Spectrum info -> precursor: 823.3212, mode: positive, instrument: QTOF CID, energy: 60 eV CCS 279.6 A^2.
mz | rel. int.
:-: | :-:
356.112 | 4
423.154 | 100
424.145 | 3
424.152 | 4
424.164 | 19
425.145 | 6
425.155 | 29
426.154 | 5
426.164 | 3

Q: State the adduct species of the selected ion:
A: [2M+Na]+
Q: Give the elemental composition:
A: C21H25ClN4O2
